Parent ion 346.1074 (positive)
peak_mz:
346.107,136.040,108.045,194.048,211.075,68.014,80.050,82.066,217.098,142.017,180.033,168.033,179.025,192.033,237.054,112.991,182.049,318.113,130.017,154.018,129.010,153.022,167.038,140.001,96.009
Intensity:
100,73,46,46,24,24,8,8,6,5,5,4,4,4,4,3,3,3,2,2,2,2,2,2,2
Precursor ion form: [M+H]+
Which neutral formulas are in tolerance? C16H16ClN5O2 (+2.5 ppm), C16H18F3NO2S (-2.6 ppm), C15H16N5O3P (+3.0 ppm), C12H24ClNO6S (-3.4 ppm), C16H24ClNOS2 (+3.9 ppm); 79 CHNOPSFCl formulas within 10 ppm
Provide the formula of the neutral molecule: C16H16ClN5O2
Note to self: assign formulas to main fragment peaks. 217.098 C12H13N2O2+, 194.048 C9H9ClN3+, 142.017 C5H5ClN3+, 136.040 C7H6NO2+, 108.045 C6H6NO+, 82.066 C5H8N+, 80.050 C5H6N+, 68.014 C3H2NO+
Give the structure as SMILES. O=C(c1conc1C1CC1)N1CC2CC1CN2c1ncc(Cl)cn1
Which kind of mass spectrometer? Bruker timsTOF Pro 2
Collision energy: stepped 20/40/60 eV
Collision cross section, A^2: 182.2
